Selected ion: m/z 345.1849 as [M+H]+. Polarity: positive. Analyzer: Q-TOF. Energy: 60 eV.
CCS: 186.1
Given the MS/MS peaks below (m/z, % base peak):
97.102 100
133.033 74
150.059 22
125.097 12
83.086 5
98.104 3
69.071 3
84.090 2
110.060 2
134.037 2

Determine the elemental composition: C16H28N2O4S. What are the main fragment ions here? 150.059 C5H12NO2S+; 133.033 C5H9O2S+; 97.102 C7H13+. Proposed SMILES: CC(NC(=O)CC1CCCCC1)C(=O)NCC1CCS(=O)(=O)C1.
